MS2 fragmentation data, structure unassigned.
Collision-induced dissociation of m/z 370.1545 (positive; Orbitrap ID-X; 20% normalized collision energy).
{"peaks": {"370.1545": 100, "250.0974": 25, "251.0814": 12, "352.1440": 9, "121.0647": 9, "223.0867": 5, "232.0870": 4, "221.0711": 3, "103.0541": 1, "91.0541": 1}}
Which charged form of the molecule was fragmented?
[M+H]+
State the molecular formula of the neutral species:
C23H19N3O2
Structure, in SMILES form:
c1ccc(C2COC(c3cccc(C4=NC(c5ccccc5)CO4)n3)=N2)cc1
